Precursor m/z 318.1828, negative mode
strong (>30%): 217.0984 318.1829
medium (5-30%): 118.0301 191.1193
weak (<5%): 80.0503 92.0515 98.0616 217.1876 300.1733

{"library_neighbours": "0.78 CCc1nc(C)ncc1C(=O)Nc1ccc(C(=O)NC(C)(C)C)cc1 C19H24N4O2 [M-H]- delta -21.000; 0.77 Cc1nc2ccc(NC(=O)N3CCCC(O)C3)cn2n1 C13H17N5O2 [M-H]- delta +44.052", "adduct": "[M-H]-", "candidate_formulas": "C10H25N9OS (-0.6 ppm), C17H25N3O3 (+1.5 ppm), C16H30ClNO3 (-4.2 ppm), C14H29N3O3S (-9.0 ppm), C12H23F2N7O (-9.8 ppm); 17 CHNOPSFCl formulas within 10 ppm", "formula": "C17H25N3O3", "fragments": "217.0984 C12H13N2O2-; 191.1193 C11H15N2O-; 118.0301 C7H4NO-", "rdbe": "7", "smiles": "CC(C)(C)NC(=O)c1cccc(NC(=O)N2CCCC(O)C2)c1", "name": "N-[3-(tert-butylcarbamoyl)phenyl]-3-hydroxypiperidine-1-carboxamide", "instrument": "Bruker timsTOF Pro 2", "collision_energy": "20/40/60 eV combined", "ccs": "185.9"}
